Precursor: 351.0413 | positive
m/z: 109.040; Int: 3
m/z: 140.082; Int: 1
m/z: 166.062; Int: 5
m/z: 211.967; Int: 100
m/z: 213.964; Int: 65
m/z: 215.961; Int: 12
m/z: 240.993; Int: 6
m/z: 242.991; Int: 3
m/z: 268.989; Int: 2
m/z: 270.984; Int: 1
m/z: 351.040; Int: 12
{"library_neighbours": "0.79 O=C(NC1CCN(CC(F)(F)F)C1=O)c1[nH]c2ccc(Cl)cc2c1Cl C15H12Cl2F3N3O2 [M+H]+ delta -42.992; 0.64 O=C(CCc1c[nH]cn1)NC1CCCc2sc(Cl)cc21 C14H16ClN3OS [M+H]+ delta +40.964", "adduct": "[M+H]+", "formula": "C15H12Cl2N4O2", "groups": "amide; benzene ring; indole; aryl chloride", "smiles": "O=C(NCc1nc(C2CC2)no1)c1[nH]c2ccc(Cl)cc2c1Cl", "name": "3,5-dichloro-N-[(3-cyclopropyl-1,2,4-oxadiazol-5-yl)methyl]-1H-indole-2-carboxamide", "instrument": "Bruker timsTOF Pro 2", "collision_energy": "20 eV", "ccs": "182.7"}
